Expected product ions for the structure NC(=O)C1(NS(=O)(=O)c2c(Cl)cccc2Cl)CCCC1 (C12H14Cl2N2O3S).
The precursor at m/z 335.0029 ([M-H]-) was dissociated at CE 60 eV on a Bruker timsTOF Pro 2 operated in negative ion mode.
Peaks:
peaks = [(63.965, 23), (77.966, 72), (78.973, 47), (79.956, 20), (107.062, 6), (115.029, 8), (125.071, 6), (161.034, 3), (161.038, 2), (161.040, 8), (162.021, 9), (162.023, 8), (171.024, 100), (189.031, 9), (189.034, 12)]
Ion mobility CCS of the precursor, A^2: 164.7
